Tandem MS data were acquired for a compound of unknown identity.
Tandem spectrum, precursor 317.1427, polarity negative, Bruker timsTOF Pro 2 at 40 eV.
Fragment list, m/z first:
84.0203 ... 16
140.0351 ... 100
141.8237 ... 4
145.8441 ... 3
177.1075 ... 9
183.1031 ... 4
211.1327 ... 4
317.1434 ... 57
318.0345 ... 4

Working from [M-H]-: M = 317.1427 + 1.0073 = 318.1500 Da.
Accurate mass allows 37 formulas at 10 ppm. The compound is C16H19FN4O2 (+2.4 ppm, 9 rings plus double bonds).
Can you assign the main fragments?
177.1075 C12H14F-, loss of C4H4N4O2
140.0351 C4H4N4O2-, loss of C12H14F
84.0203 C2H2N3O-, loss of C14H16FNO
Structure: O=C(NCC1(c2cccc(F)c2)CCCCC1)c1nc(=O)[nH][nH]1 (C16H19FN4O2).
